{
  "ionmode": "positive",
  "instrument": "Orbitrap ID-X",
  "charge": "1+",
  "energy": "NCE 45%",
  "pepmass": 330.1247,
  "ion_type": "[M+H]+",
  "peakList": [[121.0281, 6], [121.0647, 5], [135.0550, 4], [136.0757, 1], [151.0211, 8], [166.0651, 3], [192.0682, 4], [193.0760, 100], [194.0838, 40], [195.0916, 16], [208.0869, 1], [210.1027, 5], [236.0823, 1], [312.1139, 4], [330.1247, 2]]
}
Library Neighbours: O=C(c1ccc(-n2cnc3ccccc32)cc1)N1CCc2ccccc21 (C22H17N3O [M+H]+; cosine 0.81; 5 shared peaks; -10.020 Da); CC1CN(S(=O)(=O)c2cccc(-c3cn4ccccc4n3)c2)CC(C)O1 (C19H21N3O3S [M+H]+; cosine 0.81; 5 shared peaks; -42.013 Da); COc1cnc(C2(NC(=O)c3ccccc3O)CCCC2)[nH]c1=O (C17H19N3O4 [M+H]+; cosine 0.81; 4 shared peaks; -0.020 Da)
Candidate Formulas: C14H21Cl2N5 (+0.1 ppm), C9H18ClF2N7O2 (-1.3 ppm), C12H17ClFN7O (+2.2 ppm), C10H16FN9OS (-2.5 ppm), C20H15N3O2 (+3.0 ppm); 29 CHNOPSFCl formulas within 5 ppm
Formula: C20H15N3O2
Fragments: 312.1139 C20H14N3O+; 210.1027 C13H12N3+; 195.0916 C13H11N2+; 194.0838 C13H10N2+; 193.0760 C13H9N2+; 192.0682 C13H8N2+; 135.0550 C7H7N2O+; 121.0281 C7H5O2+
Neutral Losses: H2O (water) to 312.1139
Rdbe: 15
Smiles: C(=O)(NNc1c2ccccc2nc2ccccc12)c1ccc(O)cc1
